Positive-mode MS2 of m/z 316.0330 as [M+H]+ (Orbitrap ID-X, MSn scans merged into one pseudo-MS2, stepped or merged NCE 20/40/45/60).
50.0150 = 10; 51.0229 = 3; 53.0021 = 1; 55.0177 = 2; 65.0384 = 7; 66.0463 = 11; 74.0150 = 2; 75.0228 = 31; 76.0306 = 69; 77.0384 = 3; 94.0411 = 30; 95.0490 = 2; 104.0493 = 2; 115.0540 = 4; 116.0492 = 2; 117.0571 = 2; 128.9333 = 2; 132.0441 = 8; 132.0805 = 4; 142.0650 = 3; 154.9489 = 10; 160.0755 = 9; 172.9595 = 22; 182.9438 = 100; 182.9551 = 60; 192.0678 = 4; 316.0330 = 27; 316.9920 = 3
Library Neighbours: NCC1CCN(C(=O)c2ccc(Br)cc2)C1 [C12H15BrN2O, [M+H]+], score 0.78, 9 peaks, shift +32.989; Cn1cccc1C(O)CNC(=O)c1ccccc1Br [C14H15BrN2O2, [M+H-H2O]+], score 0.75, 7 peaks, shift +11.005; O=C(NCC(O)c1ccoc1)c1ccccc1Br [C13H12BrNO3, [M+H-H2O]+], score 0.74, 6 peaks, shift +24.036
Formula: C16H14BrNO
Diagnostic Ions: 77.0384 = phenyl
Smiles: O=C(c1ccccc1Br)N1CCCc2ccccc21
